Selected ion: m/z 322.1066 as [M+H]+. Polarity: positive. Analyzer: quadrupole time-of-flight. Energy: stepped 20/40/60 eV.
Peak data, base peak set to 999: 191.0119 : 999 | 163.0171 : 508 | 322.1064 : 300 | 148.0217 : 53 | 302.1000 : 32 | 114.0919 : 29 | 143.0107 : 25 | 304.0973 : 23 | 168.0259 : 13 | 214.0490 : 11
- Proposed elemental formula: C14H15F4NO3
- Structure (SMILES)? C1C(CO)OCC(C)N1C(=O)c1ccc(F)cc1C(F)(F)F
